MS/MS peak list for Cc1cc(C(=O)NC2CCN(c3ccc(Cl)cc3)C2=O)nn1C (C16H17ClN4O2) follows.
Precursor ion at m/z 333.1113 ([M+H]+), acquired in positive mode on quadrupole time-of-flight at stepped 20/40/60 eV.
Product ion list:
122.072  0.03 "C6H8N3+" / 123.056  1.00 "C6H7N2O+" / 138.011  0.05 "C7H5ClN+" / 140.027  0.03 "C7H7ClN+" / 194.037  0.31 "C10H9ClNO+" / 287.107  0.03 "C15H16ClN4+" / 315.101  0.24 "C16H16ClN4O+" / 333.112  0.26 "C16H18ClN4O2+"
Ion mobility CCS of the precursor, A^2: 182.2
